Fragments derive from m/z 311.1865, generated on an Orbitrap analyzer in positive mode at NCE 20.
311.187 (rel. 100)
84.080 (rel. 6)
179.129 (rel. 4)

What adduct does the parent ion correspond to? [M+H]+. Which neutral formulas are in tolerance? C18H22N4O (-0.4 ppm), C15H31FOS2 (-2.6 ppm), C17H26O5 (+3.9 ppm), C15H28F2O2S (+4.6 ppm); 12 CHNOPSFCl formulas within 5 ppm. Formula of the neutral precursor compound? C18H22N4O. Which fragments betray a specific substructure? 84.080 = tetrahydropyridinium (piperidine type). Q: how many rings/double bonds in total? 10. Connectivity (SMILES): C1CC(Nc2ccncn2)CCN1C(=O)CCc1ccccc1.
